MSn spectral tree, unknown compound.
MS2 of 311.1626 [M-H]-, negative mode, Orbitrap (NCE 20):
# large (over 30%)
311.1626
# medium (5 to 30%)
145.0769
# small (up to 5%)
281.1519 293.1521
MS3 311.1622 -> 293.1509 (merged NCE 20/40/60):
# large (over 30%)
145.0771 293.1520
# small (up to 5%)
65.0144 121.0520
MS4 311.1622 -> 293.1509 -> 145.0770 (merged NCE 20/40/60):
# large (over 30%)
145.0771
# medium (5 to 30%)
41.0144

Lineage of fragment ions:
C16H19N6O- -(H2O)-> C16H17N6-
Formula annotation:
C16H20N6O
Top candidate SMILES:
Cc1cc(C)cc(Nc2nc(NCCO)c3cnn(C)c3n2)c1
